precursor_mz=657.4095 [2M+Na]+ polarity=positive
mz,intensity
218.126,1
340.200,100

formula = C18H27N3O2
fragments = 340.200 C18H27N3NaO2+
smiles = Cn1ccnc1C1OCCCC1CNC(=O)C=C1CCCCC1
instrument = Bruker timsTOF Pro 2
collision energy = stepped 20/40/60 eV
ccs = 255.4
